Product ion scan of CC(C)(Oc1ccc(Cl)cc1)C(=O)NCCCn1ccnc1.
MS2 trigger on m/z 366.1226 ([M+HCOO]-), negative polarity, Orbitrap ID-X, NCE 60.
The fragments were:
44.9977:60 67.0297:100 126.9951:33 234.0794:3
